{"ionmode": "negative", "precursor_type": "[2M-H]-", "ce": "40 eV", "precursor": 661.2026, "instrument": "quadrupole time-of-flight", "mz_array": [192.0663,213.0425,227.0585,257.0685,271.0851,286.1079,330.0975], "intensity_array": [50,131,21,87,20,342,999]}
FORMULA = C17H17NO6
PRECURSOR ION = C34H33N2O12-
SMILES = Cc1oc(CNC(=O)c2ccc3c(c2)OCCCO3)cc1C(=O)O
